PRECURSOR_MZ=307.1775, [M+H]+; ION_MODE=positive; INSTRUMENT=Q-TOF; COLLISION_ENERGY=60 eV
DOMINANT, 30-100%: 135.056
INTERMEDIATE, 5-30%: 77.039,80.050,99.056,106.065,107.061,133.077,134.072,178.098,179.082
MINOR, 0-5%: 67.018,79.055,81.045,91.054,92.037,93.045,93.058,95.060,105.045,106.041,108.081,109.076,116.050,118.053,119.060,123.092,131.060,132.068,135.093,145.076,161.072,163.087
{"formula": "C15H22N4O3", "groups": "amide, lactam, piperazine, pyrazole", "smiles": "CCn1nc2c(c1C(=O)N1CCNC(=O)C1)CC(C)OC2C", "name": "rac-4-[(5R,7S)-2-ethyl-5,7-dimethyl-2H,4H,5H,7H-pyrano[3,4-c]pyrazole-3-carbonyl]piperazin-2-one"}
